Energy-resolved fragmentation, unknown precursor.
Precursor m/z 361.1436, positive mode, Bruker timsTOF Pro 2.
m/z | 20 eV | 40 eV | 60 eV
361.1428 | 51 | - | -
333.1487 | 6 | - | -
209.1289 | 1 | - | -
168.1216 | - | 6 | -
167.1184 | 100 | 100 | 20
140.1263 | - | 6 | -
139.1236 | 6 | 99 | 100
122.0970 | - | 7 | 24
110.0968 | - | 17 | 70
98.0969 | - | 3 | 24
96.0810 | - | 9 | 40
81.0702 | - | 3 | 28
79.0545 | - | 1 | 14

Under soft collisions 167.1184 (C9H15N2O+) leads; under hard collisions 139.1236 (C8H15N2+) leads.
adduct: [M+H]+
fragments: 167.1184 C9H15N2O+, 139.1236 C8H15N2+, 122.0970 C8H12N+, 110.0968 C7H12N+, 98.0969 C6H12N+, 96.0810 C6H10N+, 81.0702 C6H9+, 79.0545 C6H7+
formula: C18H21ClN4O2
smiles: N#Cc1ccc(NC(=O)CCN2CC(=O)NC3CCCCC32)cc1Cl
